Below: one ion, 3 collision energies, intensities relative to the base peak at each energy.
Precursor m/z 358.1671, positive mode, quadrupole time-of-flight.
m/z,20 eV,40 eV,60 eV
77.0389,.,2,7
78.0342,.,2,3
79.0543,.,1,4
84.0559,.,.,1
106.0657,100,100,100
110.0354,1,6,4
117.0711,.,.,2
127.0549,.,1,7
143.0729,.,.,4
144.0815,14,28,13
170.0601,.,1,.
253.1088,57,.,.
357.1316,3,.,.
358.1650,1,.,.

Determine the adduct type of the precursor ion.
[M+H]+
Formula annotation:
C21H19N5O
2D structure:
O=C(Nc1ccn(CCc2ccncc2)n1)Nc1cccc2ccccc12
